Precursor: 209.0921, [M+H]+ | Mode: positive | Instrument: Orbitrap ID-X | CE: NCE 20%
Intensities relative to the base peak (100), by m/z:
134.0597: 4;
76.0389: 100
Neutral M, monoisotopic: 208.0848
Which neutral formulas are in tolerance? C10H12N2O3 (+0.2 ppm), C8H14F2N2S (+1.2 ppm), C5H13ClN6O (+4.3 ppm)
Molecular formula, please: C10H12N2O3
Identify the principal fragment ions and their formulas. 134.0597 C8H8NO+, 76.0389 C2H6NO2+
What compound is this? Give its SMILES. c1(NC(=O)NCC(=O)O)cccc(C)c1
Which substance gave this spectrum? 2-{[(3-methylphenyl)carbamoyl]amino}acetic acid
